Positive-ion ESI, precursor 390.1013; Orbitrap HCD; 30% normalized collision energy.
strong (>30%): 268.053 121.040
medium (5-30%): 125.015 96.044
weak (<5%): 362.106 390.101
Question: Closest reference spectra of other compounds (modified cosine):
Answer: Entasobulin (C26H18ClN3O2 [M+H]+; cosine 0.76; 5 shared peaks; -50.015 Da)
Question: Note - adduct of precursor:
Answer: [M+H]+
Question: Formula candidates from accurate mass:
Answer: C17H19ClF3N3S (0.0 ppm), C22H16ClN3O2 (+2.4 ppm), C13H21F2NO8S (-4.0 ppm); 75 CHNOPSFCl formulas within 5 ppm
Question: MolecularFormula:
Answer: C22H16ClN3O2
Question: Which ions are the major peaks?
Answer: 268.053 C16H11ClNO+; 125.015 C7H6Cl+; 121.040 C6H5N2O+
Question: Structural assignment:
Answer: O=C(Nc1ccncc1)C(=O)c1cn(Cc2ccc(Cl)cc2)c2ccccc12
Question: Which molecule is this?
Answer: Indibulin
